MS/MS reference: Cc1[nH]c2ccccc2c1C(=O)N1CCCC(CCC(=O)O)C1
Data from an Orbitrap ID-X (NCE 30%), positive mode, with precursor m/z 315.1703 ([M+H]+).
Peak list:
strong (>30%): 140.1070 [C8H14NO+] 158.0601 [C10H8NO+]
medium (5-30%): 96.0807 [C6H10N+] 138.0915 [C8H12NO+] 158.1175 [C8H16NO2+]
weak (<5%): 123.0805 [C8H11O+] 166.0864 [C9H12NO2+] 315.1711 [C18H23N2O3+]
